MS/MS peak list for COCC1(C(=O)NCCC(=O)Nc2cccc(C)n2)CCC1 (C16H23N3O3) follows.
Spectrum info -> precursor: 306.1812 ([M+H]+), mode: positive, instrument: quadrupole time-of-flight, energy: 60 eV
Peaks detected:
small peaks: 110.0610 [C6H8NO+] 163.0869 [C9H11N2O+]. mid-size peaks: 67.0556 [C5H7+] 99.0819 [C6H11O+] 121.0768 [C7H9N2+] 145.0769 [C9H9N2+]. big peaks: 92.0506 [C6H6N+] 109.0772 [C6H9N2+].
Collision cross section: 175.4
